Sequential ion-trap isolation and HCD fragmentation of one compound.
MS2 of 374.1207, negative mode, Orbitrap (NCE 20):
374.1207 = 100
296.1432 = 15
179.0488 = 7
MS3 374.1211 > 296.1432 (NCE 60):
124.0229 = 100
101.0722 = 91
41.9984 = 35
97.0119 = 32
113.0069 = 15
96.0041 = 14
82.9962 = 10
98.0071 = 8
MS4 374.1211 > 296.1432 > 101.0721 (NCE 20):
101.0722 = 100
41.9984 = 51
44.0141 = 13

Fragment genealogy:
C15H24N3O4S2- -(CH2O2S)-> C14H22N3O2S- -(C10H13NOS)-> C4H9N2O-
Adduct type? [M-H]-
What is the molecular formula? C15H25N3O4S2
SMILES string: CC(C)(NS(C)(=O)=O)C(=O)NCC(c1cccs1)N1CCOCC1
